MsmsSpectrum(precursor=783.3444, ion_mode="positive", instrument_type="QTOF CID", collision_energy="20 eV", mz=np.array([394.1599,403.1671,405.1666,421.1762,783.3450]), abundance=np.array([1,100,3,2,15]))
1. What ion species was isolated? [2M+Na]+
2. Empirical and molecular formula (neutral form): C19H28N2O4S
3. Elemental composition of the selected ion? C38H56N4NaO8S2+
